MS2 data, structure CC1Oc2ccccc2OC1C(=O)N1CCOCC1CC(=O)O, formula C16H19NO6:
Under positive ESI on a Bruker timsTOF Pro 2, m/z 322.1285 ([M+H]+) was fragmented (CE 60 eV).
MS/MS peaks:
• 149.061:100
• 134.037:23
• 131.049:5
• 121.065:7
• 121.030:24
• 109.029:83
• 107.050:39
• 103.056:11
• 93.071:12
• 86.062:24
• 81.034:26
• 77.040:8
Ion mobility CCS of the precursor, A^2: 168.8
